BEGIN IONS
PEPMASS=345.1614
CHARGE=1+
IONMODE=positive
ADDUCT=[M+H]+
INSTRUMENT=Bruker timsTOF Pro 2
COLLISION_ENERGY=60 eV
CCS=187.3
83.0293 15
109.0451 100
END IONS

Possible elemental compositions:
C12H21FN8OS (-0.5 ppm), C19H21FN2O3 (+1.5 ppm), C11H25FN4O5S (+3.4 ppm), C17H18F2N6 (-5.7 ppm); 63 CHNOPSFCl formulas within 10 ppm
Chemical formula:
C19H21FN2O3
For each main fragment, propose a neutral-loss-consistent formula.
109.0451 C7H6F+
Which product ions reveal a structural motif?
109.0451 = fluorobenzyl
What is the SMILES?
O=C(c1cc(C2CC2)on1)N(Cc1ccc(F)cc1)C1CCOCC1
Structure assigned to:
5-cyclopropyl-N-[(4-fluorophenyl)methyl]-N-(oxan-4-yl)-1,2-oxazole-3-carboxamide
